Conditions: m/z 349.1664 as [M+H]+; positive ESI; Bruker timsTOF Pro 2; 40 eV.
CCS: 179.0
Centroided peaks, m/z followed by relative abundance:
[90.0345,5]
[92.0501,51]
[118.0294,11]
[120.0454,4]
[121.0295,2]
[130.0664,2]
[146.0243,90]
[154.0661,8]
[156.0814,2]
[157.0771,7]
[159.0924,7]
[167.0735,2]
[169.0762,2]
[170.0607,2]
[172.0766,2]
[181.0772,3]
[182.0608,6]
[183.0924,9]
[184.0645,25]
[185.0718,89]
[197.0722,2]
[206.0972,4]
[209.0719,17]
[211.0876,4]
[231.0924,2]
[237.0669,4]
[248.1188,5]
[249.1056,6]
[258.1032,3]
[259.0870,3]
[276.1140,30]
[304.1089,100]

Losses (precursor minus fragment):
C2H7N (dimethylamine or ethylamine) to 304.1089
Formula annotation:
C20H20N4O2
SMILES:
CCNC(=O)c1cccc(NC(=O)c2cccn2Cc2cccnc2)c1
